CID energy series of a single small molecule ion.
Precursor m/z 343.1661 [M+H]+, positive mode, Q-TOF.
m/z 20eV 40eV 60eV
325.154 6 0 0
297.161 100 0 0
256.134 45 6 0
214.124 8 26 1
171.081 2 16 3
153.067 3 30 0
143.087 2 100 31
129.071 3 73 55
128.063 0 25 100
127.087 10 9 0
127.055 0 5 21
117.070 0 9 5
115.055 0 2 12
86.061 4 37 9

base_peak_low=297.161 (C18H21N2O2+); base_peak_high=128.063 (C10H8+)
{"formula": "C19H22N2O4", "smiles": "Cc1noc(C)c1N(C)C(=O)CC1(C(=O)O)CCCc2ccccc21"}
